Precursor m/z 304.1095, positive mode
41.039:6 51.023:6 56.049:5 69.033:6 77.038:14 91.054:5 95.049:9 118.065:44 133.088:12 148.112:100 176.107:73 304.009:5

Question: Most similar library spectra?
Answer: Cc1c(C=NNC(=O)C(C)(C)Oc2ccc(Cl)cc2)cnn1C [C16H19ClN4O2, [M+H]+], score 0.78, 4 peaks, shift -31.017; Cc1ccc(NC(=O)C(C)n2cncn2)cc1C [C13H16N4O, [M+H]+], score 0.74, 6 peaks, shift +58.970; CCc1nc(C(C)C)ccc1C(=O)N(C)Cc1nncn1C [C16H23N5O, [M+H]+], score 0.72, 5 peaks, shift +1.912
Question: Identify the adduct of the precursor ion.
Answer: [M+H]+
Question: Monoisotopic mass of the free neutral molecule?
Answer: 303.1026
Question: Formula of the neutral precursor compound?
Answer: C17H18ClNO2
Question: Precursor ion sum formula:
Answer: C17H19ClNO2+
Question: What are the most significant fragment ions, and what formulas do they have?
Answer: 176.107 C11H14NO+, 148.112 C10H14N+, 118.065 C8H8N+
Question: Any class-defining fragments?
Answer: 77.038 = phenyl
Question: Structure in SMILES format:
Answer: CN(C(=O)C(C)(C)Oc1ccc(Cl)cc1)c1ccccc1
Question: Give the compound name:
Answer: 2-(4-chlorophenoxy)-N,2-dimethyl-N-phenylpropanamide
Question: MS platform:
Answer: Orbitrap ID-X, MSn scans merged into one pseudo-MS2
Question: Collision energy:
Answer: NCE 20/30/40/60 merged
